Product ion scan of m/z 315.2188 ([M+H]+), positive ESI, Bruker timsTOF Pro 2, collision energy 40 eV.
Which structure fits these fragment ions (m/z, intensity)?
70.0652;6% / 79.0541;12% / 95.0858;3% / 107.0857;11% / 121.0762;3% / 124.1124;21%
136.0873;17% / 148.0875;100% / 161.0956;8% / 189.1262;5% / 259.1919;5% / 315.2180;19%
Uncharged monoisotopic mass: 314.2107. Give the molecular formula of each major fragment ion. 259.1919 C15H23N4+; 161.0956 C11H13O+; 148.0875 C8H10N3+; 136.0873 C7H10N3+; 124.1124 C8H14N+; 107.0857 C8H11+; 79.0541 C6H7+; 70.0652 C4H8N+. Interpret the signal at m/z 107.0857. C8H11+. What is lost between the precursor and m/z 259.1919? C3H4O. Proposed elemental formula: C18H26N4O. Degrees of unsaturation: 8. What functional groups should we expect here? amide; aniline nitrogen; pyrrolidine; pyrimidine. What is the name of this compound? 1-(1'-{5H,6H,7H-cyclopenta[d]pyrimidin-4-yl}-[2,2'-bipyrrolidin]-1-yl)propan-1-one. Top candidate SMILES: CCC(=O)N1CCCC1C1CCCN1c1ncnc2c1CCC2.
